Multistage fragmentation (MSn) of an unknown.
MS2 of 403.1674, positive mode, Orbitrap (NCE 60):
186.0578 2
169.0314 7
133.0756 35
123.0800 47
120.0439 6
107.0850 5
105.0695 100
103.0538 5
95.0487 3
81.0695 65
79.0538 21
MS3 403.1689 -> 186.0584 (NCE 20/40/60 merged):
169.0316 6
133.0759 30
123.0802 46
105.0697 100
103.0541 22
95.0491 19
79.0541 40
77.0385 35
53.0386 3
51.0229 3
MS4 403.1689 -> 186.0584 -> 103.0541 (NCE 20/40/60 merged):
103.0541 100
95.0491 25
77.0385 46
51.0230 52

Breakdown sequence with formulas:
C21H27N2O4S+ -(C13H15NO2)-> C8H12NO2S+ -(H5NO2S)-> C8H7+
adduct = [M+H]+
formula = C21H26N2O4S
smiles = Cc1ccc(C)c(S(=O)(=O)NC2CCCC(OC(=O)Nc3ccccc3)C2)c1
